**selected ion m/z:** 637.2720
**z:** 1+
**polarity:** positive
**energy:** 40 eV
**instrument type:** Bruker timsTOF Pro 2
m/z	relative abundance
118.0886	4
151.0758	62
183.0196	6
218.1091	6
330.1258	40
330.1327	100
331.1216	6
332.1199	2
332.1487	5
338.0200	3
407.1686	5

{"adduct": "[2M+Na]+", "formula": "C16H21NO5", "smiles": "CCN(Cc1ccc(OC)c(OC)c1)C(=O)C1CC1C(=O)O", "name": "2-{[(3,4-dimethoxyphenyl)methyl](ethyl)carbamoyl}cyclopropane-1-carboxylic acid"}
